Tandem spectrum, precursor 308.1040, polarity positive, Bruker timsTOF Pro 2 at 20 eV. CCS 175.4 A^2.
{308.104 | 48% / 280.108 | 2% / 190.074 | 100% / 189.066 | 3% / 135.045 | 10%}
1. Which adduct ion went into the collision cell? [M+H]+
2. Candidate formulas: C17H13N3O3 (+3.4 ppm), C13H19ClFNO4 (-6.3 ppm), C14H17N3O3S (-7.6 ppm), C12H11F2N7O (-8.4 ppm), C10H18FN5OS2 (+9.9 ppm); 46 CHNOPSFCl formulas within 10 ppm
3. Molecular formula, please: C17H13N3O3
4. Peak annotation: 190.074 C10H10N2O2+
5. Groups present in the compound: methoxy; nitrile; benzene ring
6. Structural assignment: COc1ccc(-c2nnc(COc3cccc(C#N)c3)o2)cc1
7. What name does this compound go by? 3-{[5-(4-methoxyphenyl)-1,3,4-oxadiazol-2-yl]methoxy}benzonitrile
